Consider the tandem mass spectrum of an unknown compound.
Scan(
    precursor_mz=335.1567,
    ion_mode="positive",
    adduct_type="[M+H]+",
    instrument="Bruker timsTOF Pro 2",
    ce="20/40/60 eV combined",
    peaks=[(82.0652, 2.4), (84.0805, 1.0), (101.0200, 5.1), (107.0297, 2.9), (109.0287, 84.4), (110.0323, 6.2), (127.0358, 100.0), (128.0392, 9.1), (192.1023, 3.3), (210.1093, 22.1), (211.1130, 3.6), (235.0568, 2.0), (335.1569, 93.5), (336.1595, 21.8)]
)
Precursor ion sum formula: C18H21F2N2O2+
What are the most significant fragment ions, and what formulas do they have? 210.1093 C12H14F2N+, 192.1023 C11H14NO2+, 127.0358 C7H5F2+, 109.0287 C6H5O2+
Give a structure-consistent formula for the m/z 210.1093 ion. C12H14F2N+
From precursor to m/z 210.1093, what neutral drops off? C6H7NO2
Based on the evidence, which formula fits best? C18H20F2N2O2
Functional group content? amide; tertiary amine; benzene ring; piperidine; furan; aryl fluoride
Structure, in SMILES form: C1CN(Cc2ccc(F)c(F)c2)CCC1NC(=O)c1ccoc1C
